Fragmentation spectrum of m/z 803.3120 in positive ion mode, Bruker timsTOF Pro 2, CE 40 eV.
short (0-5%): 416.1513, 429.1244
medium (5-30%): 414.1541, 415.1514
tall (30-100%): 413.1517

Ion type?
[2M+Na]+
Elemental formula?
C20H26N2O4S
